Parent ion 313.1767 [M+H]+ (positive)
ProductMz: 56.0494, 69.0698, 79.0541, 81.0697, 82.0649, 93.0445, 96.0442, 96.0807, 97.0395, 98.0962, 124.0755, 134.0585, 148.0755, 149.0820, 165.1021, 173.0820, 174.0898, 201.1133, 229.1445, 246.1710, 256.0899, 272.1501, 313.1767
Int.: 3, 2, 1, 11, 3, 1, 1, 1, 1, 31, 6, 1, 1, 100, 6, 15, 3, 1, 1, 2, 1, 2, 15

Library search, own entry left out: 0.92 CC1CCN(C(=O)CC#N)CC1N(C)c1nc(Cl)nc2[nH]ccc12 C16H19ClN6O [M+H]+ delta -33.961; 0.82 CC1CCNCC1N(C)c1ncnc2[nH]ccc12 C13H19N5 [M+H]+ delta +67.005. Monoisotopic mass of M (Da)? 312.1699. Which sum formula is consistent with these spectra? C16H20N6O. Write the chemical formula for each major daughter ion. 173.0820 C9H9N4+, 149.0820 C7H9N4+, 98.0962 C6H12N+. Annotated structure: CC1CCN(C(=O)CC#N)CC1N(C)c1ncnc2[nH]ccc12. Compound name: Tofacitinib. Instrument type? Orbitrap ID-X. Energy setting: NCE 45%.
